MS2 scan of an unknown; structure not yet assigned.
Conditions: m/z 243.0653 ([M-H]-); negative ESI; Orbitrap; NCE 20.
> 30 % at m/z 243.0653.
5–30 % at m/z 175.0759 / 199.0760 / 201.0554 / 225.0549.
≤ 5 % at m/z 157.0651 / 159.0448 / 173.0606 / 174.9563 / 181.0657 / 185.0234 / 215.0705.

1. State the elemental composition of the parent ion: C14H11O4-
2. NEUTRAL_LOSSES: H2O (water) to 225.0549
3. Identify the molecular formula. C14H12O4
4. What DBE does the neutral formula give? 9
5. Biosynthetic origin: Shikimates and Phenylpropanoids / Stilbenoids
6. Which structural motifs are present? phenol, benzene ring
7. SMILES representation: Oc1cc(O)cc(C=Cc2ccc(O)cc2O)c1
8. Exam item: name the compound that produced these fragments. Oxyresveratrol
